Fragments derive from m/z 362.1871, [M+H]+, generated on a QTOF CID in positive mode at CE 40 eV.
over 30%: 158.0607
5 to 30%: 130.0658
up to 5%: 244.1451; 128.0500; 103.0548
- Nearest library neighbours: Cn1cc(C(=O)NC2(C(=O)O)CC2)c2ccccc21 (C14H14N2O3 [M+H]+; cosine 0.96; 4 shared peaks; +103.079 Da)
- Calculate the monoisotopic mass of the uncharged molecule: 361.1790
- Formulas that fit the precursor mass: C10H26F2N7O3P (-1.3 ppm), C22H23N3O2 (+2.2 ppm), C12H29FN3O6P (+5.6 ppm), C15H30ClF2NO4 (-9.2 ppm); 57 CHNOPSFCl formulas within 10 ppm
- Which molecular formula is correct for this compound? C22H23N3O2
- Exercise: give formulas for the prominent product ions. 158.0607 C10H8NO+, 130.0658 C9H8N+
- From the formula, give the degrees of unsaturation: 13
- Annotated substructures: amide, tertiary amine, benzene ring, pyridine, piperazine
- Structure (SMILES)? O=C(Cc1ccccc1)N1CCN(Cc2cc3ccccc3[nH]c2=O)CC1
